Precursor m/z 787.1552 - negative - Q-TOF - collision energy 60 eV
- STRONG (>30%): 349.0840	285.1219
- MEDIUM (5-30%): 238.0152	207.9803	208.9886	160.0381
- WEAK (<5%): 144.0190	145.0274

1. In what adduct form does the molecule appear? [2M-H]-
2. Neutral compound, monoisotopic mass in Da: 394.0810
3. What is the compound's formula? C15H17F3N2O5S
4. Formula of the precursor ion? C30H33F6N4O10S2-
5. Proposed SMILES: CN(C1(C(N)=O)CCCC1)S(=O)(=O)c1ccc(C(=O)O)c(C(F)(F)F)c1
